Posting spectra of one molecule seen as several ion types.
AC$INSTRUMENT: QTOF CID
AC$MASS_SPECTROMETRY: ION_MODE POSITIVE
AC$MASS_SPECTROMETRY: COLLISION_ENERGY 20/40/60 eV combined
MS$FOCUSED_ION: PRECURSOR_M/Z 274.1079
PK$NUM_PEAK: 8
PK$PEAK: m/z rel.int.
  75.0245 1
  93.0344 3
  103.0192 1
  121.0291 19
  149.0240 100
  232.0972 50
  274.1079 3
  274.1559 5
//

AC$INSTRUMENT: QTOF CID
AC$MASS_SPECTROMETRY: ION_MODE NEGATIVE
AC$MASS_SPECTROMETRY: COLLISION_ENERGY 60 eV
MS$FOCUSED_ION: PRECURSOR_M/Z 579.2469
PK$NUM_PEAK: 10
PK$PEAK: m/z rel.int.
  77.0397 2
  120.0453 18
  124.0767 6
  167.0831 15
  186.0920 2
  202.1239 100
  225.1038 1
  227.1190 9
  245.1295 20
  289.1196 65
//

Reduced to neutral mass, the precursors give 290.1272 from 274.1079 as [M+H-NH3]+; 290.1271 from 579.2469 as [2M-H]-.
Molecular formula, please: C15H18N2O4. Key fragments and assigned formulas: from the [M+H-NH3]+ precursor, 232.0972 C13H14NO3+; 149.0240 C8H5O3+; 121.0291 C7H5O2+. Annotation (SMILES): NC(=O)CC1CCCCN1C(=O)c1ccc(C(=O)O)cc1.
